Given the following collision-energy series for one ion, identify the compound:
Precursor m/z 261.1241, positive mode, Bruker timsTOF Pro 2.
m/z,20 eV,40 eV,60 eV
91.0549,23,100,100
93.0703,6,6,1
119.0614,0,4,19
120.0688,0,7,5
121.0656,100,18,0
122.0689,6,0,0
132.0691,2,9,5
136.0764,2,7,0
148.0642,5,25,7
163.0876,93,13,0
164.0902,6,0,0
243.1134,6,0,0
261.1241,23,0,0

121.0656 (C8H9O+) rules the low-energy spectrum, and 91.0549 (C7H7+) rules the high-energy one.
1. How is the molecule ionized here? [M+H]+
2. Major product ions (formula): 163.0876 C9H11N2O+, 148.0642 C8H8N2O+, 121.0656 C8H9O+, 119.0614 C7H7N2+, 91.0549 C7H7+
3. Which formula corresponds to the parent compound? C14H16N2O3
4. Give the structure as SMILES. COc1ccccc1Cc1noc(C2CCCO2)n1
